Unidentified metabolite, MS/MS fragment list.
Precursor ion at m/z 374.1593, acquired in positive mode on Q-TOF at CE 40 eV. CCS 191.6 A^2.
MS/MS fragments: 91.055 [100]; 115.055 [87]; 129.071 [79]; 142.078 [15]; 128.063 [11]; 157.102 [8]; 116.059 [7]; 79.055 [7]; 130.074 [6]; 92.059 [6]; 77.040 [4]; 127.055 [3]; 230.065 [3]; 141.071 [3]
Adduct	[M+H]+
Precursor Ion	C19H19F3N5+
Fragments	129.071 C10H9+, 115.055 C9H7+, 91.055 C7H7+
Diagnostic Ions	91.055 = benzyl/tropylium; 77.040 = phenyl
Formula	C19H18F3N5
Rdbe	12
Smiles	Cc1cc(N2CCCC2C=Cc2ccccc2)n2nc(C(F)(F)F)nc2n1
